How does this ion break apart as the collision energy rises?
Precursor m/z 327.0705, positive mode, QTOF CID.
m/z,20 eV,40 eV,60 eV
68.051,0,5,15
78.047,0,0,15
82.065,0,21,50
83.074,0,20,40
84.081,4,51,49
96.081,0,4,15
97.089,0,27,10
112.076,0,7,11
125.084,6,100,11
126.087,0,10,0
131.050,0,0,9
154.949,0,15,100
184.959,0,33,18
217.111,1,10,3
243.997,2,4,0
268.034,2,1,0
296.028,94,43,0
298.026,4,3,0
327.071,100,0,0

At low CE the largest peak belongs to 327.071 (C14H20BrN2O2+); by high CE, 154.949 (C6H4Br+) is largest.
Adduct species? [M+H]+. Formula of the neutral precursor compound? C14H19BrN2O2. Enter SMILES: CNCC1CCCN1C(=O)COc1cccc(Br)c1.
